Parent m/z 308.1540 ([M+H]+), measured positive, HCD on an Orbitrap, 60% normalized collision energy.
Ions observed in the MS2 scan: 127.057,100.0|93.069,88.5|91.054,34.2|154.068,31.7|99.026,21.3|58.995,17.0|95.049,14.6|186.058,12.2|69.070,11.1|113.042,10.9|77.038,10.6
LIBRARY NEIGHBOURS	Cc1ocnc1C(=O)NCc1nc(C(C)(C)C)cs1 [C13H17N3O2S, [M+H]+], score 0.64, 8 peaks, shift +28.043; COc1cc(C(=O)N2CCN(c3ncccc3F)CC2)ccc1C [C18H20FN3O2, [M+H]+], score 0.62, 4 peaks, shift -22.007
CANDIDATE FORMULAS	C14H21N5OS (+0.1 ppm), C12H23FN3O3P (+2.0 ppm), C11H22FN5O2S (-3.6 ppm); 11 CHNOPSFCl formulas within 5 ppm
FORMULA	C14H21N5OS
SMILES	CN(C)C(=O)c1cn[nH]c1NCc1ncc(C(C)(C)C)s1
